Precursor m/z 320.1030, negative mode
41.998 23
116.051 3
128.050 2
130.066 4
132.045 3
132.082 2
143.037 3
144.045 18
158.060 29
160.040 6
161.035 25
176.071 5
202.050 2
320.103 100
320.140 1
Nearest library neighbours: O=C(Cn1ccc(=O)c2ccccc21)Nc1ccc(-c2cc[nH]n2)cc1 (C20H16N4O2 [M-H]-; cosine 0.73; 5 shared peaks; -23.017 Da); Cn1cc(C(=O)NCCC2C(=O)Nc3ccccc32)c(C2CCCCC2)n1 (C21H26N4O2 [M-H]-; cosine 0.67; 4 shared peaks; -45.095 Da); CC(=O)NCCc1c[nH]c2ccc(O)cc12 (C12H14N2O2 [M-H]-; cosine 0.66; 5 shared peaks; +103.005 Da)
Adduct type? [M-H]-
Monoisotopic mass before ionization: 321.1113
Which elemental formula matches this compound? C18H15N3O3
MS2 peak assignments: 161.035 C8H5N2O2-, 158.060 C10H8NO-, 144.045 C9H6NO-, 143.037 C9H5NO-, 130.066 C9H8N-, 116.051 C8H6N-, 41.998 CNO-
What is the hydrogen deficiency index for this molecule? 13
Resolved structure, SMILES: Cn1c(=O)cc(C(=O)Nc2ccc(C(N)=O)cc2)c2ccccc21
What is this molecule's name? N-(4-carbamoylphenyl)-1-methyl-2-oxo-1,2-dihydroquinoline-4-carboxamide
Instrument: Orbitrap ID-X, MSn scans merged into one pseudo-MS2
Collision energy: NCE 20/40/45/60 merged
